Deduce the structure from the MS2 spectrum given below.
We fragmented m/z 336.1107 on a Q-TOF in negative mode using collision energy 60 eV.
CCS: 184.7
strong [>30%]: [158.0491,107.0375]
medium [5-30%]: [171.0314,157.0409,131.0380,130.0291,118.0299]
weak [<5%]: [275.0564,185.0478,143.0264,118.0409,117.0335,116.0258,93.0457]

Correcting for [M-H]-, the parent compound comes out at 336.1107 + 1.0073 = 337.1180 Da.
Mass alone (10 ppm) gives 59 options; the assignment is C17H15N5O3, error +1.4 ppm, RDBE 13.
Breaking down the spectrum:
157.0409 C9H5N2O-, loss of C8H9N3O2
118.0409 C6H4N3-, loss of C11H10N2O3
Candidate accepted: c1nccc(C(N)=O)c1NC(=O)c1ccn(-c2ccc(OC)cc2)n1, C17H15N5O3.
